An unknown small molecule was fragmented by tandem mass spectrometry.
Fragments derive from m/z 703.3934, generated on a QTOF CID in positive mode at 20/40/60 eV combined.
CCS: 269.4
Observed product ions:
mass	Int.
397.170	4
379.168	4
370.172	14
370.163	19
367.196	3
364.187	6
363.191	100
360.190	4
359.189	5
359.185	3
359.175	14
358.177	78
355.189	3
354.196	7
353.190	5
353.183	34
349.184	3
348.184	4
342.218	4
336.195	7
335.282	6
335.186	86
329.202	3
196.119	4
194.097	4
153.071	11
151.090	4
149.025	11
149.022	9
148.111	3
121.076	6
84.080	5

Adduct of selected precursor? [2M+Na]+. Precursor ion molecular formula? C36H48N12NaO2+. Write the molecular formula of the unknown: C18H24N6O. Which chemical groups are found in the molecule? amide; tertiary amine; benzene ring; pyrrolidine. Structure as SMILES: Cc1ccc(-c2nnn(CC(=O)N3CC4CN(C)CC4(C)C3)n2)cc1.
